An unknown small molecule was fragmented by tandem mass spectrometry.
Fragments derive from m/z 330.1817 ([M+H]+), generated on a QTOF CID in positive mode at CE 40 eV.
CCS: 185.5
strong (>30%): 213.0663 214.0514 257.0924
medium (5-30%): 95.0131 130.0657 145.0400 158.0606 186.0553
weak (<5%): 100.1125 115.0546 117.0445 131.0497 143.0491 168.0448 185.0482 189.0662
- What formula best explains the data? C18H23N3O3
- What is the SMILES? CCN(CC)CCNC(=O)c1cccc(NC(=O)c2ccco2)c1
